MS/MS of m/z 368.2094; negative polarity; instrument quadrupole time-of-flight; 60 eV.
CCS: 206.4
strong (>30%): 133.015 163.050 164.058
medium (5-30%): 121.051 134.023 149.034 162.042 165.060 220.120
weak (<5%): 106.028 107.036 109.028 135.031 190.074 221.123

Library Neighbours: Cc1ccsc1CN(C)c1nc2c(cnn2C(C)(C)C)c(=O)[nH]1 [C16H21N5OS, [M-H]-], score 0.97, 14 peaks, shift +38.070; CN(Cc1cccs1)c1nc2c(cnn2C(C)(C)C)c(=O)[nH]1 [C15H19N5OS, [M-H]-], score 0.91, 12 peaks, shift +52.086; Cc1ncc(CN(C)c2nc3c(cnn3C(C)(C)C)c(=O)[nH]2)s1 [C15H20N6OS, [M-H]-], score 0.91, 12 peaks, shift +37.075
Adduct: [M-H]-
Formula: C20H27N5O2
Fragments: 220.120 C10H14N5O-; 164.058 C6H6N5O-; 162.042 C6H4N5O-; 135.031 C5H3N4O-; 133.015 C5HN4O-
Smiles: COCC(Cc1ccccc1)N(C)c1nc2c(cnn2C(C)(C)C)c(=O)[nH]1
Name: 1-tert-butyl-6-[(1-methoxy-3-phenylpropan-2-yl)(methyl)amino]-1H,4H,5H-pyrazolo[3,4-d]pyrimidin-4-one
